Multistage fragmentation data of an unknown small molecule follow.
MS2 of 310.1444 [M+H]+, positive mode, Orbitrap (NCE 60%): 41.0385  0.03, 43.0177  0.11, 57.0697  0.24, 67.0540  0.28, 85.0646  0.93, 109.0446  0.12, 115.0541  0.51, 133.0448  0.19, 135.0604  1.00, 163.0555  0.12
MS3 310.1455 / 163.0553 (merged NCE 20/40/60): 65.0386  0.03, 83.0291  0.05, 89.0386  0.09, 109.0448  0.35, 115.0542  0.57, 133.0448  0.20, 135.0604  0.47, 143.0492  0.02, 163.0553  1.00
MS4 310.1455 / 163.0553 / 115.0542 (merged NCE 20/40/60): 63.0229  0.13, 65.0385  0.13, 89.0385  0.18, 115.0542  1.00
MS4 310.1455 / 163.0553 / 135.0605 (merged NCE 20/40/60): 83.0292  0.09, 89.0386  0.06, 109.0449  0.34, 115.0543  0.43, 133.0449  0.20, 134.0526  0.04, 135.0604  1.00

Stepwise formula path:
C16H21FNO4+, minus C6H13NO3 gives C10H8FO+, minus CHFO gives C9H7+
C16H21FNO4+, minus C6H13NO3 gives C10H8FO+, minus CO gives C9H8F+
Question: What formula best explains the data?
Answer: C16H20FNO4
Question: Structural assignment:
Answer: O=C(O)C(CNC(=O)C1CCCCO1)Cc1cccc(F)c1
